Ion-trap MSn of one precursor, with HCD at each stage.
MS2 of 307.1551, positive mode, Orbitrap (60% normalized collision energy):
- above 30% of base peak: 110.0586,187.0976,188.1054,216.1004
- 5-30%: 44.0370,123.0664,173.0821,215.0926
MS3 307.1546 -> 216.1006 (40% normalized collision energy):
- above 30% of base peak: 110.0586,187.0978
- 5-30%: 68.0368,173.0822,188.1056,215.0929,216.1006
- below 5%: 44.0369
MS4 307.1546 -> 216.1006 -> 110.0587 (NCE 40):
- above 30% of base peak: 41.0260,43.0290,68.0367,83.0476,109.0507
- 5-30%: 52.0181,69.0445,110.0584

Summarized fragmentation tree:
C18H19N4O+ -(C7H7)-> C11H12N4O+ -(C7H6O)-> C4H6N4+
Adduct: [M+H]+
Formula: C18H18N4O
Smiles: Nc1ncc(Cc2ccc(OCc3ccccc3)cc2)c(N)n1
